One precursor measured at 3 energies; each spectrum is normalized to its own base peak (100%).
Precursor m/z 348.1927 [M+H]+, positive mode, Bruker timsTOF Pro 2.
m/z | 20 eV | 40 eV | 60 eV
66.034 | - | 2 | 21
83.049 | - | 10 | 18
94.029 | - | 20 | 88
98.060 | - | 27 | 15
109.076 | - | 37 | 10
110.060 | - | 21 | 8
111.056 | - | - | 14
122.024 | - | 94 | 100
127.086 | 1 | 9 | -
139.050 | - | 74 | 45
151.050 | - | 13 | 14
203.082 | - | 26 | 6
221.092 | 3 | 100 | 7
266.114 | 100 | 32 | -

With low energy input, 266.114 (C12H16N3O4+) is the prominent product ion; with high energy input, 122.024 (C6H4NO2+) is.
Formula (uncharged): C18H25N3O4. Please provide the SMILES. NC(=O)C1(O)CCN(C(=O)c2ccnc(OC3CCCCC3)c2)CC1.
